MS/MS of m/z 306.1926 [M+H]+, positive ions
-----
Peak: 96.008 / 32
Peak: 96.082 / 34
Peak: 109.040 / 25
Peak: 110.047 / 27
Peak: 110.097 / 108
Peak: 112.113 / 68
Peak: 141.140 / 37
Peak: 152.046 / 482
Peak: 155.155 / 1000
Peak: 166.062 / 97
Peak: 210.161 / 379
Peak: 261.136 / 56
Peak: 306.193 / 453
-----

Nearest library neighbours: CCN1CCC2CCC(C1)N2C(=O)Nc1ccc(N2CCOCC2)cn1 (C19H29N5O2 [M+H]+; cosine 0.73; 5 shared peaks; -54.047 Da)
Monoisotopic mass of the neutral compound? 305.1852
Formulas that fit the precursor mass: C15H23N5O2 (+0.5 ppm), C10H24ClN9 (+3.3 ppm), C13H22F3N5 (+8.5 ppm); 10 CHNOPSFCl formulas within 10 ppm
Determine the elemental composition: C15H23N5O2
Degrees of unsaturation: 7
Compound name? N-[(4-methoxypyrimidin-2-yl)methyl]-7-methyl-2,7-diazaspiro[4.4]nonane-2-carboxamide
Please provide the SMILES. COc1ccnc(CNC(=O)N2CCC3(CCN(C)C3)C2)n1
Instrument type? Bruker timsTOF Pro 2
CE: 40 eV
Collision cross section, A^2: 165.3
